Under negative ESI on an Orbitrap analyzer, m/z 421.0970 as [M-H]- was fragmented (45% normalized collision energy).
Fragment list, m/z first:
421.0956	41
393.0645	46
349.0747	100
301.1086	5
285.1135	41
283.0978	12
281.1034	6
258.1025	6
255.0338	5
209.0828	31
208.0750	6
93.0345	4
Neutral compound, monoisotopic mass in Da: 422.1049. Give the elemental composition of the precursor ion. C21H17N4O4S-. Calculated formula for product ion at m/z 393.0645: C19H13N4O4S-. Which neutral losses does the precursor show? C2H4 (ethylene) to 393.0645. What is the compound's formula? C21H18N4O4S. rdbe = 15. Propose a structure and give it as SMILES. CCOC(=O)c1cnc2ccc(-c3cncc(NS(=O)(=O)c4ccccc4)c3)cn12.
